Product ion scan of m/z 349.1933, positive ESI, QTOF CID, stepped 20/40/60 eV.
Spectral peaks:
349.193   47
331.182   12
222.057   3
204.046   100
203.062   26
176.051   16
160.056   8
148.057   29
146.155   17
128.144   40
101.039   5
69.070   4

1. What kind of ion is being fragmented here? [M+H]+
2. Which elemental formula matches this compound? C19H25FN2O3
3. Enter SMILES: OCCC(CNC(=O)c1c[nH]c2c(C)cc(F)cc2c1=O)CC(C)C
